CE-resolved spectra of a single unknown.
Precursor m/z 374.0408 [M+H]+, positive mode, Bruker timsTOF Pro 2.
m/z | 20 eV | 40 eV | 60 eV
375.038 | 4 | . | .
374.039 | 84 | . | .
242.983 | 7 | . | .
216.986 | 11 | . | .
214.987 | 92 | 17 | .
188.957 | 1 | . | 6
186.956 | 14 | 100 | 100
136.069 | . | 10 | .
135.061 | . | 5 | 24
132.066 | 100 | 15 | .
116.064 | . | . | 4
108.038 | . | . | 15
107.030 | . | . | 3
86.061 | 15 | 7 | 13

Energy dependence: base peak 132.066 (C5H10NO3+) at low CE -> 186.956 (C7H5BrF+) at high CE.
1. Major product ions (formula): 214.987 C9H9BrF+; 186.956 C7H5BrF+; 136.069 C9H9F+; 135.061 C9H8F+; 132.066 C5H10NO3+; 108.038 C7H5F+; 86.061 C4H8NO+
2. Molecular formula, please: C15H17BrFNO4
3. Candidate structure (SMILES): Brc1cc(CC(C)C(=O)N2CCOC(C(=O)O)C2)ccc1F
